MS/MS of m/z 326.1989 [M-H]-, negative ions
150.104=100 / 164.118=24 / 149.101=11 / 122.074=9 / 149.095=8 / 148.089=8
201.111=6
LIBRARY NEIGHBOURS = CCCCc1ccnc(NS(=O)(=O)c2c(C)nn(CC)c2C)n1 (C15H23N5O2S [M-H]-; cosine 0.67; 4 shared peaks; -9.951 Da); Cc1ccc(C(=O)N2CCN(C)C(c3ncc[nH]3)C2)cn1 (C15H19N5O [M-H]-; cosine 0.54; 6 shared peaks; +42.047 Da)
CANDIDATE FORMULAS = C18H25N5O (+0.8 ppm), C18H33NS2 (+2.2 ppm), C18H30FNOS (+9.1 ppm); 19 CHNOPSFCl formulas within 10 ppm
FORMULA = C18H25N5O
RDBE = 9
GROUPS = amide, piperazine, pyrimidine
SMILES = Cc1cc(N2CCN(C(=O)c3c[nH]cc3C)CC2)nc(C(C)C)n1
INSTRUMENT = Bruker timsTOF Pro 2
COLLISION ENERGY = 60 eV
CCS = 194.7
